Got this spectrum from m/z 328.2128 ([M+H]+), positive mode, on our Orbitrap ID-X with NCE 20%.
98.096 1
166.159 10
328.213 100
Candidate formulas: C14H30FNO6 (-0.6 ppm), C10H29N7O3S (+0.8 ppm), C18H25N5O (-1.2 ppm), C15H31F2NO2S (+3.6 ppm); 9 CHNOPSFCl formulas within 5 ppm. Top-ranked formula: C18H25N5O. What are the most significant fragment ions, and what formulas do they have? 166.159 C11H20N+. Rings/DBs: 9. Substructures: tertiary amine, piperidine, pyrazole. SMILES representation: O=c1ccc(-n2cccn2)nn1CC1CCN(C2CCCC2)CC1.
